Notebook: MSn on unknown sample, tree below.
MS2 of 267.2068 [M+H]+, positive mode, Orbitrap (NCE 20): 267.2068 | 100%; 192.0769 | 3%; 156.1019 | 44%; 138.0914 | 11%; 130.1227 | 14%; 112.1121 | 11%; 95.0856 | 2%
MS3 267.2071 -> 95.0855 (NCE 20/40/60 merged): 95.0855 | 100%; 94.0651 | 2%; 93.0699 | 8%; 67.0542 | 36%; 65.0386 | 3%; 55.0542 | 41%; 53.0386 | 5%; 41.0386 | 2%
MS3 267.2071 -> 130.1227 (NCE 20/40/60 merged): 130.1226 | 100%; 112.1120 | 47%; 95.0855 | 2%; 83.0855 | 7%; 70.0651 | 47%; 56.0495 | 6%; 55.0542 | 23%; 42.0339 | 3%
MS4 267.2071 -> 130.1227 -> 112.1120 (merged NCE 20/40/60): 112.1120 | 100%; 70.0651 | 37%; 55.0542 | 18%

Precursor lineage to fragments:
C15H27N2O2+ -(C8H16N2O2)-> C7H11+
C15H27N2O2+ -(C8H11NO)-> C7H16NO+ -(H2O)-> C7H14N+
- Assigned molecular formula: C15H26N2O2
- SMILES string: CC1(C)CN(C(=O)NCC2=CCCCC2)CCC1O
- Common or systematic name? N-[(cyclohex-1-en-1-yl)methyl]-4-hydroxy-3,3-dimethylpiperidine-1-carboxamide
